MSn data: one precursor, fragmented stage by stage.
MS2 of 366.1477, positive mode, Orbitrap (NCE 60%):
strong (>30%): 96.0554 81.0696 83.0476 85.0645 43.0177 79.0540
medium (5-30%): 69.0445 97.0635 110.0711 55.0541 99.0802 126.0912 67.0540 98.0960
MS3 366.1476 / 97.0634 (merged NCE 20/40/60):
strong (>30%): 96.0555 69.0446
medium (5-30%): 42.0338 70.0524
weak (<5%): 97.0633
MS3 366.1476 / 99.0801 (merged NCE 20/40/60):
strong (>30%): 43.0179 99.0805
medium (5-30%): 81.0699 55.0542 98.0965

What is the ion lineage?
C17H24N3O4S+, minus C13H17O4S gives C4H7N3+
C17H24N3O4S+, minus C11H13N3O3S gives C6H11O+
1. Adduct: [M+H]+
2. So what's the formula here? C17H23N3O4S
3. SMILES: O=S(=O)(CCOc1ccccc1)Nc1cnn(CC2CCCCO2)c1
